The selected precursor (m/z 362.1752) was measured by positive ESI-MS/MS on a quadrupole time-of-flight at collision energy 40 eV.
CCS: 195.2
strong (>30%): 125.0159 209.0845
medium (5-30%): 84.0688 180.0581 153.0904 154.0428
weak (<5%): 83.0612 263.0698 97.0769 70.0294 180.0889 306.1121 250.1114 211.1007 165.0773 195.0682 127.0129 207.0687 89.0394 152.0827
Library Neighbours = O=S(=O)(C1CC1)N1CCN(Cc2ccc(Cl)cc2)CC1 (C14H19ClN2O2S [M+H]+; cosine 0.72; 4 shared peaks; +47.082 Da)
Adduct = [M+H]+
Candidate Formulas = C21H25F2NS (+1.0 ppm), C18H24ClN5O (+2.7 ppm), C13H26F3N3O3S (+8.9 ppm), C11H29FN5O3PS (-9.3 ppm); 61 CHNOPSFCl formulas within 10 ppm
Formula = C18H24ClN5O
Precursor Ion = C18H25ClN5O+
Diagnostic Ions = 125.0159 = chlorobenzyl
Groups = amide, tertiary amine, benzene ring, piperazine, aryl chloride
Smiles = CC(C)(C)n1cc(C(=O)N2CCN(Cc3cccc(Cl)c3)CC2)nn1
